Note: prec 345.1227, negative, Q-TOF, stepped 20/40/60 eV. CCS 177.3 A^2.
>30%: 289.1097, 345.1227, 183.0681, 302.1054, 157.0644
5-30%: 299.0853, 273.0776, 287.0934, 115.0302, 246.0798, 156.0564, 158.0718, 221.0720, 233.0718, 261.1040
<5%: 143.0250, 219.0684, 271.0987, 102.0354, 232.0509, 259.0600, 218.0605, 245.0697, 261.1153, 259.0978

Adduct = [M-H]-
Candidate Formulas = C14H23FN4OS2 (+0.7 ppm), C12H24ClFN2O6 (-2.1 ppm), C17H14N8O (+2.7 ppm), C13H19FN4O6 (+3.2 ppm), C11H27N2O6PS (-8.0 ppm); 75 CHNOPSFCl formulas within 10 ppm
Formula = C17H14N8O
Groups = amide, benzene ring
Smiles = Cc1nc(-c2cccc(C(=O)Nc3cccc(-c4nnn[nH]4)c3)c2)n[nH]1
